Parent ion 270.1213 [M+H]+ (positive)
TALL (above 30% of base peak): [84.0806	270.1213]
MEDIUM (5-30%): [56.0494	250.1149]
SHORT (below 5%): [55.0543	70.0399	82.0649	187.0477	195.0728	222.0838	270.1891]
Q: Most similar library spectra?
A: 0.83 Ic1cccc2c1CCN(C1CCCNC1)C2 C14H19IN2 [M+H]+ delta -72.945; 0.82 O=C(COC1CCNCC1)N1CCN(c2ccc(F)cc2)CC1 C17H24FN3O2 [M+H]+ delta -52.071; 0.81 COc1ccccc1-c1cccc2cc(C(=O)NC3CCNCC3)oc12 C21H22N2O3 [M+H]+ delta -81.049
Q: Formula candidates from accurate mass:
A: C13H14F3N3 (+0.2 ppm), C8H20FN5S2 (-1.5 ppm), C8H12FN9O (-3.2 ppm), C10H15F4N3O (-4.1 ppm); 9 CHNOPSFCl formulas within 5 ppm
Q: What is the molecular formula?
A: C13H14F3N3
Q: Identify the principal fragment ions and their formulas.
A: 250.1149 C13H14F2N3+; 84.0806 C5H10N+; 56.0494 C3H6N+
Q: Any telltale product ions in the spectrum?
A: 84.0806 = tetrahydropyridinium (piperidine type)
Q: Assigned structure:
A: FC(F)(F)c1nc2ccccc2n1C1CCNCC1
Q: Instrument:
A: Orbitrap ID-X
Q: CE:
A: NCE 20
